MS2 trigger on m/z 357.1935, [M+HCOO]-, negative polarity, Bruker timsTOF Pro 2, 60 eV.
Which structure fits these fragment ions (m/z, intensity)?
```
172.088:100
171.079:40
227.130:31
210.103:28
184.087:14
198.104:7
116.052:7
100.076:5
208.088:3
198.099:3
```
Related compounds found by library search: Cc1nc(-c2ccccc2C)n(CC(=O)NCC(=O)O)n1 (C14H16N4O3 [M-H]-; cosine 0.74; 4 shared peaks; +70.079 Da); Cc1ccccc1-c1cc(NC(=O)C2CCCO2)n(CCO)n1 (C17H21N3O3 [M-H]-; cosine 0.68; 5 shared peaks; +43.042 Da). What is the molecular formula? C18H24N4O. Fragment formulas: 227.130 C13H15N4-, 210.103 C13H12N3-, 198.104 C12H12N3-, 184.087 C11H10N3-, 172.088 C10H10N3-. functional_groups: amide, benzene ring. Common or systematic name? N-{3-benzyl-5H,6H,7H,8H-[1,2,4]triazolo[4,3-a]pyridin-6-yl}-3-methylbutanamide. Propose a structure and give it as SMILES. n12c(nnc1Cc1ccccc1)CCC(NC(=O)CC(C)C)C2.
